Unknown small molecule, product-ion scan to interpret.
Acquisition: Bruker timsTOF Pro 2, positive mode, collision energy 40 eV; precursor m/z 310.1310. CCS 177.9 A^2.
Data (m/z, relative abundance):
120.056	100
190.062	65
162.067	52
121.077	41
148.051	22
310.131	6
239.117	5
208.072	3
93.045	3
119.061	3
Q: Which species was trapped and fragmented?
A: [M+H]+
Q: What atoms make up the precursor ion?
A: C16H16N5O2+
Q: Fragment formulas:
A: 190.062 C9H8N3O2+; 162.067 C8H8N3O+; 148.051 C7H6N3O+; 121.077 C7H9N2+; 120.056 C6H6N3+; 93.045 C5H5N2+
Q: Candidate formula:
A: C16H15N5O2
Q: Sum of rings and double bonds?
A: 12
Q: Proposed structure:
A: n1(C)cc(-c2nc(C(=O)N3CCc4cnccc43)c(C)o2)cn1
Q: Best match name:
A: 5-methyl-2-(1-methyl-1H-pyrazol-4-yl)-4-{1H,2H,3H-pyrrolo[3,2-c]pyridine-1-carbonyl}-1,3-oxazole
